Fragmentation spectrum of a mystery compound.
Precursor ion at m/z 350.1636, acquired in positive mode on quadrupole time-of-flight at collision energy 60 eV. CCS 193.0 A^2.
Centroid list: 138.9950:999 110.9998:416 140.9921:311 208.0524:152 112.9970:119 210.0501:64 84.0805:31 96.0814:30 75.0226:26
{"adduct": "[M+H]+", "formula": "C18H24ClN3O2", "smiles": "O=C(NC1CCN(CC(=O)N2CCCC2)CC1)c1cccc(Cl)c1"}
